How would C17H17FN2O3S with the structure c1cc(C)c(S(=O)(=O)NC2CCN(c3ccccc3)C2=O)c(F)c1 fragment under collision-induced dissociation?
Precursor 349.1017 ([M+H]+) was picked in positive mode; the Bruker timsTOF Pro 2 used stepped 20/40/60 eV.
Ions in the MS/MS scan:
- S above 30% of base peak: 106.0662, 109.0459 [C7H6F+], 157.0126 [C7H6FOS+], 349.1023 [C17H18FN2O3S+]
- M 5-30%: 77.0398, 83.0306, 104.0507, 105.0591, 129.0179 [C6H6FS+], 130.0658, 132.0815, 160.0767, 173.0076 [C7H6FO2S+], 174.0795, 278.0654
- W below 5%: 93.0584, 109.0116, 137.0519, 146.0484, 239.0491 [C10H11N2O3S+]
